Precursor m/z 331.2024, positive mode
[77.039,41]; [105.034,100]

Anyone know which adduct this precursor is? [M+H]+
Formula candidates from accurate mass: C14H29F3N2OS (-0.4 ppm), C19H26N2O3 (+2.4 ppm), C9H27FN8O2S (-3.2 ppm); 26 CHNOPSFCl formulas within 10 ppm
Formula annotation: C19H26N2O3
What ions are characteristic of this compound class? 105.034 = benzoyl; 77.039 = phenyl
Which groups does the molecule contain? amide; benzene ring; pyrrolidine
Connectivity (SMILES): CCC(NC(=O)C1CCCN1C(=O)c1ccccc1)C1CCCO1
Instrument: Bruker timsTOF Pro 2
Collision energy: 60 eV
CCS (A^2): 179.4
